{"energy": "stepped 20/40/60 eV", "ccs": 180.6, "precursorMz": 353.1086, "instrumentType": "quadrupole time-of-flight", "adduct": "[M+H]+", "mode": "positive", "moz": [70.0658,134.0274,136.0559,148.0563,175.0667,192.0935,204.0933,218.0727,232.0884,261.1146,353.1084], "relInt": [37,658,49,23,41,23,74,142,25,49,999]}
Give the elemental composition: C15H17FN4O3S. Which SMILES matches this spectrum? Cc1c(NC(=O)CN2CCCS2(=O)=O)cnn1-c1ccccc1F. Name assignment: 2-(1,1-dioxo-1lambda6,2-thiazolidin-2-yl)-N-[1-(2-fluorophenyl)-5-methyl-1H-pyrazol-4-yl]acetamide.
